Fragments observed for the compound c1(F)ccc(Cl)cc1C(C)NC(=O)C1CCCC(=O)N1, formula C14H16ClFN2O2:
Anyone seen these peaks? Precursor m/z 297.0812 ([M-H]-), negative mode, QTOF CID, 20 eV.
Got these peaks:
123.056 6 C6H7N2O-
144.045 6 C9H6NO-
153.011 45
167.083 3 C8H11N2O2-
179.015 43
180.022 100 C9H7ClNO-
194.037 2 C10H9ClNO-
250.065 44 C13H13ClNO2-
277.075 29 C14H14ClN2O2-
297.082 21 C14H15ClFN2O2-
Collision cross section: 170.2
